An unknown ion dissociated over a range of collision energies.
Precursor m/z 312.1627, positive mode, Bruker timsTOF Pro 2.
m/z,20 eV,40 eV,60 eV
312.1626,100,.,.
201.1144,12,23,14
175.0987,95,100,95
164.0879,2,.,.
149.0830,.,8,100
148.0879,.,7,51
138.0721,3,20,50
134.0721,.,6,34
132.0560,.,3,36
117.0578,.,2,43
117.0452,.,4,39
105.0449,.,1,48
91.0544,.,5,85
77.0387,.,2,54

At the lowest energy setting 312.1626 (C17H19FN5+) is the base peak; at the highest, 149.0830 (C7H9N4+) is.
{"adduct": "[M+H]+", "fragments": "201.1144 C11H13N4+; 175.0987 C9H11N4+; 149.0830 C7H9N4+; 148.0879 C8H10N3+; 138.0721 C8H9FN+; 134.0721 C7H8N3+; 132.0560 C7H6N3+; 117.0452 C7H5N2+", "formula": "C17H18FN5", "smiles": "Fc1ccccc1N1CCN(c2nnc(C)c(C)c2C#N)CC1"}
